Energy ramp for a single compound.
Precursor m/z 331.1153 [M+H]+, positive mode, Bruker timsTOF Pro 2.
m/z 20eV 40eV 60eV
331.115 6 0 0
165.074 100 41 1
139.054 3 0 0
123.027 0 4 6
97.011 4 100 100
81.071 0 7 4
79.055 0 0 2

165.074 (C10H13S+) dominates at low energy and 97.011 (C5H5S+) at high energy.
Exercise: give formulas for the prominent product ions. 165.074 C10H13S+; 97.011 C5H5S+. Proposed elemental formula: C14H22N2O3S2. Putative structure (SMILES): CS(=O)(=O)NCCNC(=O)C1(c2cccs2)CCCCC1. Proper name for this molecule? N-(2-methanesulfonamidoethyl)-1-(thiophen-2-yl)cyclohexane-1-carboxamide.
